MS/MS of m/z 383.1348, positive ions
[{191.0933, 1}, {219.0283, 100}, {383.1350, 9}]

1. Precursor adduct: [M+H]+
2. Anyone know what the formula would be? C20H19FN4OS
3. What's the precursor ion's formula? C20H20FN4OS+
4. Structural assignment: Cc1cc(C(=O)N2CCN(c3cnccn3)CC2)sc1-c1ccc(F)cc1
5. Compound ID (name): 2-{4-[5-(4-fluorophenyl)-4-methylthiophene-2-carbonyl]piperazin-1-yl}pyrazine
6. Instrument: Bruker timsTOF Pro 2
7. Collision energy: 20 eV
8. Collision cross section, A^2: 192.2
